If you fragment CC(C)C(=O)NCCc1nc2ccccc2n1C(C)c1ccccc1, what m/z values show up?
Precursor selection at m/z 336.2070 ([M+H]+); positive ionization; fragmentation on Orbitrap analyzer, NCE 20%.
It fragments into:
105.0697 (134), 145.0759 (128), 232.1445 (999), 336.2068 (447)
